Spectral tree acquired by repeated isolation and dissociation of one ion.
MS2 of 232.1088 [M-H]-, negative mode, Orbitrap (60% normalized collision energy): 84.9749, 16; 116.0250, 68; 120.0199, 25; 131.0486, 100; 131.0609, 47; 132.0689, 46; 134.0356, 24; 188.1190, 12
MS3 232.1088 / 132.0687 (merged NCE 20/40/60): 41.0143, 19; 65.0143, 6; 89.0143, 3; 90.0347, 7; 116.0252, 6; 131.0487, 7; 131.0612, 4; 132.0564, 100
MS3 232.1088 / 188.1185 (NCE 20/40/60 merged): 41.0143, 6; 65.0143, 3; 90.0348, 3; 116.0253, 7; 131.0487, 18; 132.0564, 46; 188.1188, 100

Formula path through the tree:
C12H14N3O2-, minus CO2 gives C11H14N3-
- State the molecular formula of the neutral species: C12H15N3O2
- Can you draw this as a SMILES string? CCC(C)n1ncc2c(C(=O)O)cc(C)nc21
